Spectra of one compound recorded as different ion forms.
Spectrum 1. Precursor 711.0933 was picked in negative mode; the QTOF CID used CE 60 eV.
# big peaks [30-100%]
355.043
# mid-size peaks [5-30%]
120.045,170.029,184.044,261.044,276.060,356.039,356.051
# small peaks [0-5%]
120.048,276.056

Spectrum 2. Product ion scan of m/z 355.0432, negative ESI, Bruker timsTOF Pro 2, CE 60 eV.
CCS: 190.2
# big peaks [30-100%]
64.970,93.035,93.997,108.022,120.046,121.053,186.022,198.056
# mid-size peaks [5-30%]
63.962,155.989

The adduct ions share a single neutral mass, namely 356.0503 from 711.0933 as [2M-H]-; 356.0505 from 355.0432 as [M-H]-.
{"formula": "C14H16N2O5S2", "fragments": "from the [M-H]- precursor, 186.022 C7H8NO3S-; 155.989 C6H4O3S-; 93.997 CH4NO2S-; 93.035 C6H5O-; 64.970 HO2S-", "smiles": "CNS(=O)(=O)c1ccc(Oc2ccc(S(=O)(=O)NC)cc2)cc1"}
